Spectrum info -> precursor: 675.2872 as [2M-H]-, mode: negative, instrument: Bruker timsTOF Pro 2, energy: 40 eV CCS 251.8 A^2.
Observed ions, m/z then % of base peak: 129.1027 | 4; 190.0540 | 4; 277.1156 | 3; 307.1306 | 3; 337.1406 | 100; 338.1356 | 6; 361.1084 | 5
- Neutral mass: 338.1478
- What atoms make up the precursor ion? C32H43N4O12-
- What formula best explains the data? C16H22N2O6
- Groups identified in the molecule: carboxylic acid, amide, alcohol, methoxy, tertiary amine, benzene ring, pyrrolidine
- Resolved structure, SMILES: COc1ccc(C(=O)N2CC(O)C(N(C)CC(=O)O)C2)c(OC)c1
